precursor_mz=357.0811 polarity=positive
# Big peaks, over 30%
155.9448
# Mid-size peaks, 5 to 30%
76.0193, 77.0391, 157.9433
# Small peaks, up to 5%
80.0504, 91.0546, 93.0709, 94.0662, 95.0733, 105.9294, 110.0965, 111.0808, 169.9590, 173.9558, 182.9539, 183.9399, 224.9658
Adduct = [M+H]+
Neutral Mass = 356.0736
Formula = C15H21BrN2O3
Fragments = 183.9399 C6H3BrNO+; 155.9448 C5H3BrN+; 95.0733 C6H9N+; 93.0709 C7H9+; 91.0546 C7H7+; 76.0193 C5H2N+
Smiles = c1cc(Br)cnc1C(=O)NC1(CO)CC(OCC)C1(C)C
Instrument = Bruker timsTOF Pro 2
Collision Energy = 60 eV
Ccs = 173.9
